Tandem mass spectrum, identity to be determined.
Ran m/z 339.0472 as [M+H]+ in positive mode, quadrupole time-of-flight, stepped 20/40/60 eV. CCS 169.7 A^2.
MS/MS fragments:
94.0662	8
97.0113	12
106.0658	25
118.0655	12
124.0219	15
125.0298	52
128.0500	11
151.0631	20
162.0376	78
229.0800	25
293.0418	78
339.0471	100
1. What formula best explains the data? C14H14N2O4S2
2. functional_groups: carboxylic acid; aniline nitrogen; sulfonamide; benzene ring; thiazole
3. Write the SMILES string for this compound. O=C(O)Cc1cccc(NS(=O)(=O)c2cnc(C3CC3)s2)c1
